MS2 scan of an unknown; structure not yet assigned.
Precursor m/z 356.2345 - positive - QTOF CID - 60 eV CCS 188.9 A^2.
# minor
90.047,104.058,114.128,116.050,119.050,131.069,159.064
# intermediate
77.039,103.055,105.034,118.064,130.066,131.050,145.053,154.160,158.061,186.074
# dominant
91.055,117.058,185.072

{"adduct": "[M+H]+", "formula": "C21H29N3O2", "groups": "amide; tertiary amine; benzene ring; piperidine", "smiles": "CC1CC(C)CN(CC(C)NC(=O)Cc2cc(-c3ccccc3)on2)C1", "name": "N-[1-(3,5-dimethylpiperidin-1-yl)propan-2-yl]-2-(5-phenyl-1,2-oxazol-3-yl)acetamide"}
